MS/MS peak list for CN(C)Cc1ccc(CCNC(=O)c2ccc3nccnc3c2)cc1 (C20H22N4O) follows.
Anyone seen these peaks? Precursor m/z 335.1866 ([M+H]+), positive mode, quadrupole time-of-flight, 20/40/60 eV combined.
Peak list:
91.0548 = 13
115.0551 = 19
117.0705 = 100
129.0457 = 4
157.0403 = 11
290.1296 = 34
335.1873 = 25
Ion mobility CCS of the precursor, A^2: 174.1
